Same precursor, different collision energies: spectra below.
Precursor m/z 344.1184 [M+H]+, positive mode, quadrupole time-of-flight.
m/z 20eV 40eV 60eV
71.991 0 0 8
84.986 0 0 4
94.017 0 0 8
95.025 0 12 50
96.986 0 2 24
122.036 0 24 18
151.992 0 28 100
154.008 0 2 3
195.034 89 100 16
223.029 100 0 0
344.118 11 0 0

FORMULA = C16H17N5O2S
SMILES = CCc1ccccc1NC(=O)CN(C)c1nnc(-c2ccon2)s1
